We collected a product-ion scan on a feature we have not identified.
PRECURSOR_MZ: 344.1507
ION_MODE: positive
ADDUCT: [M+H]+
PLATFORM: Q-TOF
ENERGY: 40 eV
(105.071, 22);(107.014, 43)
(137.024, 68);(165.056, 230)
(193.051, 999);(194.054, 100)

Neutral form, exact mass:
343.1420
Elemental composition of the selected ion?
C19H22NO5+
Can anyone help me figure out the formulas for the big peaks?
193.051 C10H9O4+; 165.056 C9H9O3+; 137.024 C7H5O3+; 107.014 C6H3O2+
Determine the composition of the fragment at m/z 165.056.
C9H9O3+
Interpret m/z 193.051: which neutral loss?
C9H13NO
Chemical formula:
C19H21NO5
Calculate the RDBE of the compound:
10
What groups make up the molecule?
amide, methoxy, benzene ring
Any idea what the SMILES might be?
COCc1ccccc1CNC(=O)c1cc(OC)c2c(c1)OCCO2
What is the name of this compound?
8-methoxy-N-{[2-(methoxymethyl)phenyl]methyl}-2,3-dihydro-1,4-benzodioxine-6-carboxamide
